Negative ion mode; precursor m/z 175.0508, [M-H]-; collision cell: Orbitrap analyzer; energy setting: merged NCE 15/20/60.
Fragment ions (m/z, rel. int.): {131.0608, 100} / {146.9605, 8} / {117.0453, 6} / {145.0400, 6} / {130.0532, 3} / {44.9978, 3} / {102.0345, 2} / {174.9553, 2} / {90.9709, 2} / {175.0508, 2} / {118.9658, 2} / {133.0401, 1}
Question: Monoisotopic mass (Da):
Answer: 176.0586
Question: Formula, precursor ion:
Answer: C9H7N2O2-
Question: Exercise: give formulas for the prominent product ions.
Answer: 131.0608 C8H7N2-; 130.0532 C8H6N2-; 117.0453 C7H5N2-; 44.9978 CHO2-
Question: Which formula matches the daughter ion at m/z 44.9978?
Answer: CHO2-
Question: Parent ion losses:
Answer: CO2 (carbon dioxide) to 131.0608
Question: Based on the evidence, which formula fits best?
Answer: C9H8N2O2
Question: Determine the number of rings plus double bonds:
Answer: 7
Question: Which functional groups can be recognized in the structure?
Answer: carboxylic acid; benzene ring; pyrazole
Question: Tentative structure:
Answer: O=C(O)Cc1[nH]nc2ccccc12
Question: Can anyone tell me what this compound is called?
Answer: 2-(1H-indazol-3-yl)acetic acid
